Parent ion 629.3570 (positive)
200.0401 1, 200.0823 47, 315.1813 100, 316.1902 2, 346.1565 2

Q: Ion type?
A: [2M+H]+
Q: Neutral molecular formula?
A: C17H22N4O2
Q: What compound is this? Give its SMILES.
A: CCc1c(C(=O)N2CC(C)OC(C)C2)cnn1-c1ccccn1
Q: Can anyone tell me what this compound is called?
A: 4-[5-ethyl-1-(pyridin-2-yl)-1H-pyrazole-4-carbonyl]-2,6-dimethylmorpholine
Q: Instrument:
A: Bruker timsTOF Pro 2
Q: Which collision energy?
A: 40 eV
Q: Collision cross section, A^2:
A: 248.1
